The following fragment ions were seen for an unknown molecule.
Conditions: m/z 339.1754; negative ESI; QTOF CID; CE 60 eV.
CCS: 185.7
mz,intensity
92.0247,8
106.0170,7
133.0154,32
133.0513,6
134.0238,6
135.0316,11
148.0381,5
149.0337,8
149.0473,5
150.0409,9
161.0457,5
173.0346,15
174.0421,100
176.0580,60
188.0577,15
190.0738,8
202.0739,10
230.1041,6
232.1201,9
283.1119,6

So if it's [M-H]-, the molecule itself is 339.1754 + 1.0073 = 340.1827 Da.
Formula: C15H22F2N6O, +1.1 ppm, RDBE 7 (one of 40 candidates at 10 ppm).
Fragment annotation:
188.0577 C8H6N5O-, loss of C7H15F2N
176.0580 C7H6N5O-, loss of C8H15F2N
174.0421 C7H4N5O-, loss of C8H17F2N
173.0346 C7H3N5O-, loss of C8H18F2N
133.0154 C5HN4O-, loss of C10H20F2N2
Thus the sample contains 1-tert-butyl-6-[4-(2,2-difluoroethyl)piperazin-1-yl]-1H,4H,5H-pyrazolo[3,4-d]pyrimidin-4-one (C15H22F2N6O), drawn as N1(CC(F)F)CCN(c2nc3c(cnn3C(C)(C)C)c(=O)[nH]2)CC1.
